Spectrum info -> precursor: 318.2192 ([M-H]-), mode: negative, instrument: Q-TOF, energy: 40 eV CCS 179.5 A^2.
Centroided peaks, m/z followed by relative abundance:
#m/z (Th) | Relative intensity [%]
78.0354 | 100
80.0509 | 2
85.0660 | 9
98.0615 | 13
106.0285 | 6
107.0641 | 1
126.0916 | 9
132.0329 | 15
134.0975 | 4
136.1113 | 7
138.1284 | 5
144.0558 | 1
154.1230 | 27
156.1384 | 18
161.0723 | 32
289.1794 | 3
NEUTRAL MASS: 319.2260
FORMULA: C18H29N3O2
SMILES: CCC(NC(=O)N1CCCC1(CO)CC(C)C)c1ccncc1
